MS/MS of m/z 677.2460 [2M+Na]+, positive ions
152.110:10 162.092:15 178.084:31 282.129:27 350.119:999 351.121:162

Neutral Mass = 327.1282
Formula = C16H19F2NO4
Smiles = O=C(O)CC1CCCN(C(=O)COc2ccc(F)cc2F)CC1
Name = 2-{1-[2-(2,4-difluorophenoxy)acetyl]azepan-4-yl}acetic acid
Instrument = Bruker timsTOF Pro 2
Collision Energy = 60 eV
Ccs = 241.5
